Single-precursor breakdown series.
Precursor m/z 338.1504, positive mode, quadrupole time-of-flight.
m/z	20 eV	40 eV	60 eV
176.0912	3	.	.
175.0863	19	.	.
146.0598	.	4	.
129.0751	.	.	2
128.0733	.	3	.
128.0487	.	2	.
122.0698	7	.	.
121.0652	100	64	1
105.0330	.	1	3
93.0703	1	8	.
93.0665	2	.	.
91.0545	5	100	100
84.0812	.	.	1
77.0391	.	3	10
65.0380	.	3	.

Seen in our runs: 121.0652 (C8H9O+) tops the low-energy scan, 91.0545 (C7H7+) tops the high-energy scan.
ADDUCT	[M+H]+
FORMULA	C19H19N3O3
SMILES	COc1ccccc1CNC(=O)NCc1cc(-c2ccccc2)on1
